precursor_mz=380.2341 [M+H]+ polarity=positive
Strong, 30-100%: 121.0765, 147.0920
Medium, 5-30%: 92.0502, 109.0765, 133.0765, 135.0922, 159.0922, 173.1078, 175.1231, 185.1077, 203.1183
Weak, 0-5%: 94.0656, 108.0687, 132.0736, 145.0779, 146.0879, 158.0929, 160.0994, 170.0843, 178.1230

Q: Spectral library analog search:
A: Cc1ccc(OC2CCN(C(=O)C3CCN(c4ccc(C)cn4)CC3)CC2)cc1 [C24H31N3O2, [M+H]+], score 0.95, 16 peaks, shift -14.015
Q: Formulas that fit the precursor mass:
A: C23H29N3O2 (+2.2 ppm), C19H35ClFNO3 (-5.6 ppm), C19H25N9 (+9.3 ppm), C15H30FN5O5 (+9.8 ppm); 36 CHNOPSFCl formulas within 10 ppm
Q: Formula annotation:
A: C23H29N3O2
Q: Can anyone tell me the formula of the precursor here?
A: C23H30N3O2+
Q: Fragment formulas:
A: 147.0920 C9H11N2+, 121.0765 C7H9N2+, 92.0502 C6H6N+
Q: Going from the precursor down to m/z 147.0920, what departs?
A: C14H19NO2
Q: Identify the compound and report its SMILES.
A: C1CC(Oc2ccccc2)CCN1C(=O)C1CCN(c2ccc(C)cn2)CC1
Q: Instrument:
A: Bruker timsTOF Pro 2
Q: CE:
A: 60 eV
Q: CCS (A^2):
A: 198.8
